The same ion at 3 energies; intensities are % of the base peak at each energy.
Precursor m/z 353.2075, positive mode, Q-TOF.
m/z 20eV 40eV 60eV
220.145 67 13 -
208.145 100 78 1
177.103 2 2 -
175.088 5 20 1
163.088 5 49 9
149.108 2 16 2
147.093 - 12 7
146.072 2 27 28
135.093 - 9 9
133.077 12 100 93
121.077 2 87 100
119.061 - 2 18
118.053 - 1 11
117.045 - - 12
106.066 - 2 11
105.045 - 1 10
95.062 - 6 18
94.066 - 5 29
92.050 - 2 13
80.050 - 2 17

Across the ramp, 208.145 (C11H18N3O+) is the base peak at the low end and 121.077 (C7H9N2+) at the high end.
Q: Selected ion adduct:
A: [M+H]+
Q: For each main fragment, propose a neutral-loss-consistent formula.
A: 220.145 C12H18N3O+; 208.145 C11H18N3O+; 175.088 C10H11N2O+; 163.088 C9H11N2O+; 149.108 C9H13N2+; 147.093 C9H11N2+; 146.072 C8H8N3+; 133.077 C8H9N2+
Q: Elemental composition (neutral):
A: C19H24N6O
Q: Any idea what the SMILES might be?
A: CCN1C(=O)CCC(CNc2nc(C)ccc2C#N)C1c1cnn(C)c1
